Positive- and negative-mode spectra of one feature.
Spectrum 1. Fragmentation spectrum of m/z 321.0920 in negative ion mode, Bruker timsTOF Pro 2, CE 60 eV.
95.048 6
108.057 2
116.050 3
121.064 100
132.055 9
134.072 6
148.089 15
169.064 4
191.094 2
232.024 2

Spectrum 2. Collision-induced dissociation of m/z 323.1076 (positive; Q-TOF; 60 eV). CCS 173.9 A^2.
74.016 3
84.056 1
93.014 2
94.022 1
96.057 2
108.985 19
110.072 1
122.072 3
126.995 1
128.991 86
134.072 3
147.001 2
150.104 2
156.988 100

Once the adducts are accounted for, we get 322.0993 from 321.0920 as [M-H]-, 322.1003 from 323.1076 as [M+H]+.
Empirical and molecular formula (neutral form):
C15H16ClFN4O
Which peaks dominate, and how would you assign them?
from the [M-H]- precursor, 134.072 C7H8N3-; 95.048 C6H7O-
Annotation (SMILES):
C1CCN(C(=O)c2cccc(Cl)c2F)C(c2n[nH]c(C)n2)C1
